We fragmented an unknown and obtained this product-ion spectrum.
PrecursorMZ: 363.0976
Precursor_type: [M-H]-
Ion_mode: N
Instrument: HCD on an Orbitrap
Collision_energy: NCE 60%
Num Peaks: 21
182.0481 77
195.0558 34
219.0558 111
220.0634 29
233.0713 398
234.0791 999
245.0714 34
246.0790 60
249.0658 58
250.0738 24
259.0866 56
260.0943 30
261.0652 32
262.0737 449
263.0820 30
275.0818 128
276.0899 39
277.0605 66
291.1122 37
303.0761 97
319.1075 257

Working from [M-H]-: M = 363.0976 + 1.0073 = 364.1049 Da.
My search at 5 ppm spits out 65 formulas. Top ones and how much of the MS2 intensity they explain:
C14H17N6O4P 0.0 ppm, 100%
C10H14F2N8O5 -1.8 ppm, 100%
C11H26FN2O4PS2 -1.9 ppm, 100%
C20H16N2O5 -2.9 ppm, 100%
Coverage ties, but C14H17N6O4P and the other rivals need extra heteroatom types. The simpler C20H16N2O5 is right (-2.9 ppm; RDBE 14).
With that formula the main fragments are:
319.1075 C19H15N2O3-, loss of carbon dioxide (CO2)
303.0761 C18H11N2O3-, loss of C2H4O2
291.1122 C18H15N2O2-, loss of C2O3
277.0605 C16H9N2O3-, loss of C4H6O2
275.0818 C17H11N2O2-, loss of C3H4O3
259.0866 C17H11N2O-, loss of C3H4O4
249.0658 C15H9N2O2-, loss of C5H6O3
233.0713 C15H9N2O-, loss of C5H6O4
219.0558 C14H7N2O-, loss of C6H8O4
Verdict: 10-Hydroxycamptothecin, formula C20H16N2O5, SMILES CCC1(O)C(=O)OCc2c1cc1n(c2=O)Cc2cc3cc(O)ccc3nc2-1.
Identify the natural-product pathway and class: Alkaloids > Tryptophan alkaloids > Pyrroloquinoline alkaloids
Natural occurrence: Camptotheca acuminata
